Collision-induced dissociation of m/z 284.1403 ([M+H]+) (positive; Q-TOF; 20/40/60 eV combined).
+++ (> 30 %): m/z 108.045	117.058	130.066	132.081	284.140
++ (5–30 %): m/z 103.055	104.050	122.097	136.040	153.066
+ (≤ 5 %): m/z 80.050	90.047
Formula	C16H17N3O2
Name	6-hydroxy-4-methyl-N-{[1-(pyridin-4-yl)cyclopropyl]methyl}pyridine-2-carboxamide
Smiles	c1(C(=O)NCC2(c3ccncc3)CC2)cc(C)cc(O)n1
